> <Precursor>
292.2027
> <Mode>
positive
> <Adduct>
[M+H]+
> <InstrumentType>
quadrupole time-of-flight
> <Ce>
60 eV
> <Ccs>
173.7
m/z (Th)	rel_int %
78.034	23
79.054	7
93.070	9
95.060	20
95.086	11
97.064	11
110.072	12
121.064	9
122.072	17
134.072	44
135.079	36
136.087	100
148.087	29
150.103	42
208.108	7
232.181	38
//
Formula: C16H25N3O2. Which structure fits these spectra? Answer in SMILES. COC(=O)C1CCc2nnc(CCC3CCCCC3)n2C1.
